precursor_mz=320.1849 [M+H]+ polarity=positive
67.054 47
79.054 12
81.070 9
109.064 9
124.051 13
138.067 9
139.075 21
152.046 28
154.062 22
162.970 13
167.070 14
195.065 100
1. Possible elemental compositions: C8H23F2N7O4 (-1.1 ppm), C16H27F2NOS (-1.6 ppm), C18H25NO4 (-2.3 ppm), C11H22FN7O3 (+2.5 ppm), C11H25N7O2S (-4.5 ppm); 10 CHNOPSFCl formulas within 5 ppm
2. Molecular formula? C18H25NO4
3. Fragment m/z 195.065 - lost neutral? C8H15N
4. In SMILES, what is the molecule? COc1cc(C(=O)NCCC2=CCCCC2)cc(OC)c1OC
5. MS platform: Orbitrap ID-X
6. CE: 60% (normalized)
